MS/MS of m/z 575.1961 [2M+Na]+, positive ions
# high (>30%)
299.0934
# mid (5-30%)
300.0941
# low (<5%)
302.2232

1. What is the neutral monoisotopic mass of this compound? 276.1045
2. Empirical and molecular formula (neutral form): C13H16N4OS
3. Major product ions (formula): 299.0934 C13H16N4NaOS+
4. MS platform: Bruker timsTOF Pro 2
5. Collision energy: stepped 20/40/60 eV
6. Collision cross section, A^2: 245.4
